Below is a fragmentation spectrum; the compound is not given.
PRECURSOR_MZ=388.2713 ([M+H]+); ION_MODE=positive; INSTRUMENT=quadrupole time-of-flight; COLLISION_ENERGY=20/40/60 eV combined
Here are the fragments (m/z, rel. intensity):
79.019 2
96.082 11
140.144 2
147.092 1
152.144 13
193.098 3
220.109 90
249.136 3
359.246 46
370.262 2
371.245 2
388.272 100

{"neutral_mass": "387.2634", "precursor_ion": "C21H34N5O2+", "formula": "C21H33N5O2", "groups": "amide; secondary amine; piperidine; pyrazole", "smiles": "CC1(C)CNC1C1CCN(C(=O)c2cc3n(n2)CC2(CCNCC2)OC3)CC1"}
